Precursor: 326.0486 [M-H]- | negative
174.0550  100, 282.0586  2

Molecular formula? C17H13NO4S
Annotated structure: Cn1c(=O)c(Sc2ccccc2C(=O)O)c(O)c2ccccc21
MS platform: Orbitrap ID-X
Energy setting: NCE 30%
